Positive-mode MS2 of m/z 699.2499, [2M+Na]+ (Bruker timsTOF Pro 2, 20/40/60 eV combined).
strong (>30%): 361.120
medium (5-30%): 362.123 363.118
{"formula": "C16H22N2O4S"}
